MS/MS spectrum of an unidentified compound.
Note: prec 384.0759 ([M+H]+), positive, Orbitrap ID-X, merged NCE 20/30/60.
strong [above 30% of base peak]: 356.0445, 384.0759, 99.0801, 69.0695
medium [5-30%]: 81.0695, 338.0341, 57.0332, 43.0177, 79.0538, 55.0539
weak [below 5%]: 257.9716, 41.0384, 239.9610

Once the [M+H]+ adduct is accounted for, M = 384.0759 - 1.0073 = 383.0686 Da.
Taking C18H19Cl2NO4 from the 83 candidates at 5 ppm (-1.3 ppm error, RDBE 9).
Proposed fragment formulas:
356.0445 C16H16Cl2NO4+, loss of ethylene (C2H4)
338.0341 C16H14Cl2NO3+, loss of ethanol (C2H6O)
99.0801 C6H11O+, loss of C12H9Cl2NO3
81.0695 C6H9+, loss of C12H11Cl2NO4
69.0695 C5H9+, loss of C13H11Cl2NO4
57.0332 C3H5O+, loss of C15H15Cl2NO3
43.0177 C2H3O+, loss of C16H17Cl2NO3
The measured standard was ethyl 5,7-dichloro-1-[(oxan-4-yl)methyl]-4-oxo-1,4-dihydroquinoline-3-carboxylate (C18H19Cl2NO4), SMILES CCOC(=O)c1cn(CC2CCOCC2)c2cc(Cl)cc(Cl)c2c1=O.
